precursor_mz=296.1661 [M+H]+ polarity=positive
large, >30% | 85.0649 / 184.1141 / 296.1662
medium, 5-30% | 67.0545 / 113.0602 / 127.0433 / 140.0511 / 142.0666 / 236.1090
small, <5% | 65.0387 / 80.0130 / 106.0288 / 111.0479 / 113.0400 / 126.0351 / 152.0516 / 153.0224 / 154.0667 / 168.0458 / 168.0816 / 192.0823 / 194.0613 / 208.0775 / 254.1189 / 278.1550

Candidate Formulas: C9H22FN7OS (-0.8 ppm), C16H22FNO3 (+1.5 ppm), C9H19F2N7O2 (+6.8 ppm); 18 CHNOPSFCl formulas within 10 ppm
Formula: C16H22FNO3
Precursor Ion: C16H23FNO3+
Smiles: COc1ccc(N(C(=O)C2CCOCC2)C(C)C)cc1F
Instrument: Bruker timsTOF Pro 2
Collision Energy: stepped 20/40/60 eV
Ccs: 167.2
